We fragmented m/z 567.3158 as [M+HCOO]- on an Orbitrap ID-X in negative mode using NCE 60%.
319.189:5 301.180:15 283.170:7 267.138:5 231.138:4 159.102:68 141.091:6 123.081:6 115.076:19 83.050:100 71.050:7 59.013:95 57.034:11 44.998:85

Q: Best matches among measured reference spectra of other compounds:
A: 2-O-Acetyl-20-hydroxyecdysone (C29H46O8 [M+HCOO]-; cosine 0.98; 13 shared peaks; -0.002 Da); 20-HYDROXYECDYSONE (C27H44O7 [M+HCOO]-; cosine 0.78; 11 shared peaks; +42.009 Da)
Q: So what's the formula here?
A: C29H46O8
Q: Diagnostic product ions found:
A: 59.013 = acetate or sugar cross-ring ion
Q: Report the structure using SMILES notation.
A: CC(=O)OC1CC2C(=O)C=C3C(CCC4(C)C(C(C)(O)C(O)CCC(C)(C)O)CCC34O)C2(C)CC1O
Q: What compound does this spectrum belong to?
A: 3-O-Acetyl-20-hydroxyecdysone
